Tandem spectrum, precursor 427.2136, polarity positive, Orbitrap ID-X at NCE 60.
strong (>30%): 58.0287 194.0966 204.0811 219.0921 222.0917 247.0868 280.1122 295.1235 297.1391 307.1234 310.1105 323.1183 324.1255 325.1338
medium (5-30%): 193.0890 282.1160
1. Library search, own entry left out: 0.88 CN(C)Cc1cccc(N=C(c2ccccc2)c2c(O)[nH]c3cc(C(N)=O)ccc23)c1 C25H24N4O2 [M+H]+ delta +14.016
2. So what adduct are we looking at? [M+H]+
3. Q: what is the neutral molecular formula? C26H26N4O2
4. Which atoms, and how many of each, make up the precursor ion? C26H27N4O2+
5. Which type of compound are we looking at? Organoheterocyclic compounds > Indoles and derivatives > Indolecarboxylic acids and derivatives
6. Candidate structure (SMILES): c1ccc(N=C(c2ccccc2)c2c(O)[nH]c3cc(C(=O)NC)ccc23)cc1CN(C)C
7. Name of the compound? MEK inhibitor
